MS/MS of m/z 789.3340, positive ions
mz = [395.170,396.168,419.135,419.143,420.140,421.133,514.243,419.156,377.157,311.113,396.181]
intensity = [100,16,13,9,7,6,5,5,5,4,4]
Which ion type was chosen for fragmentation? [2M+H]+
What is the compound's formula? C19H21F3N4O2
Which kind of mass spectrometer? Bruker timsTOF Pro 2
CE: 40 eV
Collision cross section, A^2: 268.4
